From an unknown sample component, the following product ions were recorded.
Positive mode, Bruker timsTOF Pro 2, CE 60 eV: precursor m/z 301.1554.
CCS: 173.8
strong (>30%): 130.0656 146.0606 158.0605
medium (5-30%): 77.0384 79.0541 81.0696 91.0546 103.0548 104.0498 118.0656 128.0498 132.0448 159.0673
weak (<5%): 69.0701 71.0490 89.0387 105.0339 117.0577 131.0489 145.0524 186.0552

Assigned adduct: [M+H]+. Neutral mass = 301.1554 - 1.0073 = 300.1481 Da.
10 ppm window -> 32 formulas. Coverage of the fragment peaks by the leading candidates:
C8H22FN6O3P +2.1 ppm, 70%
C17H20N2O3 +2.4 ppm, 83%
C11H21N6O2P +5.9 ppm, 70%
C10H17FN8O2 +7.6 ppm, 74%
C12H18F2N6O -9.6 ppm, 73%
Most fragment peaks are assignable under C17H20N2O3, so it is kept (+2.4 ppm, RDBE 9).
How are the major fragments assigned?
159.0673 C10H9NO+, loss of C7H12NO2
158.0605 C10H8NO+, loss of C7H13NO2
146.0606 C9H8NO+, loss of C8H13NO2
130.0656 C9H8N+, loss of C8H13NO3
81.0696 C6H9+, loss of C11H12N2O3
79.0541 C6H7+, loss of C11H14N2O3
77.0384 C6H5+, loss of C11H16N2O3; phenyl
Parts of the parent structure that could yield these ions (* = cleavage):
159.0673 *Cn1ccc(=O)c2ccccc21
158.0605 *Cn1ccc(=O)c2ccccc21
146.0606 *n1ccc(=O)c2ccccc21
Hit: 2-(4-oxo-1,4-dihydroquinolin-1-yl)-N-[2-(oxolan-2-yl)ethyl]acetamide, C17H20N2O3, O=C(Cn1ccc(=O)c2ccccc21)NCCC1CCCO1
